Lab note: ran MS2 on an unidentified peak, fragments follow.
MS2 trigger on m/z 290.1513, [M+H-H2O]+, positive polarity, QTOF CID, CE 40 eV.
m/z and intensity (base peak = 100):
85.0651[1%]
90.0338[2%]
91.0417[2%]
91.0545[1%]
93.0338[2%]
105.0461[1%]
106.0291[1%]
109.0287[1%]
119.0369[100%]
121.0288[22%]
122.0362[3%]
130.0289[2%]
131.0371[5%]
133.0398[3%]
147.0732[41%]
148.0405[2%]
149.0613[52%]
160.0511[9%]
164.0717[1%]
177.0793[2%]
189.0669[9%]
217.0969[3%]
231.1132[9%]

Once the [M+H-H2O]+ adduct is accounted for, M = 290.1513 + 17.0033 = 307.1546 Da.
Within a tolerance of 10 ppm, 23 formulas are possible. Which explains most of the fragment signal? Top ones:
C15H21N3O4 +4.5 ppm, 65%
C10H22ClN7O2 +7.3 ppm, 60%
C9H22N7O3P +7.9 ppm, 61%
Fragment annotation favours C15H21N3O4, with a +4.5 ppm error and RDBE of 7.
Formulas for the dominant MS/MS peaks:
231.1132 C13H15N2O2+, loss of C2H5NO
189.0669 C10H9N2O2+, loss of C5H11NO
131.0371 C8H5NO+, loss of C7H15N2O2
121.0288 C7H5O2+, loss of C8H15N3O
119.0369 C7H5NO+, loss of C8H15N2O2
Substructures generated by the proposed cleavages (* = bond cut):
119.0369 *Cn1c(C)cc(*)cc1=O
The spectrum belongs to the C15H21N3O4 compound c1(O)cc(C)n(CC(=O)N2CC3OCCN(C)C3C2)c(=O)c1.
